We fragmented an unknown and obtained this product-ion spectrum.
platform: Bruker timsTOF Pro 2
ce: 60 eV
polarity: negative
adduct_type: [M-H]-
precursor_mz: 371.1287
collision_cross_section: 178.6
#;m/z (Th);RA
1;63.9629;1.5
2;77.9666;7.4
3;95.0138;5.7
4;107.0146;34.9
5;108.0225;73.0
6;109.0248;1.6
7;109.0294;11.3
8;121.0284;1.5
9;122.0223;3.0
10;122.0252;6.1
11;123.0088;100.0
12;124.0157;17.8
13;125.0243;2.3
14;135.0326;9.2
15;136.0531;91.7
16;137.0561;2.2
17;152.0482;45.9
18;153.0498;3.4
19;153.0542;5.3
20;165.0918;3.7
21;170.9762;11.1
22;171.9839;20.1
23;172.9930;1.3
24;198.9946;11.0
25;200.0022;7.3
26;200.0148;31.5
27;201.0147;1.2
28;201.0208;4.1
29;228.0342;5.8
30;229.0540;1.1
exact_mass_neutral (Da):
372.1355
Formula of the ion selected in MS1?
C16H23N2O6S-
Neutral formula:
C16H24N2O6S
Suggested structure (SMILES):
CCOc1ccc(S(=O)(=O)N2CCN(CC(=O)O)CC2)cc1OCC
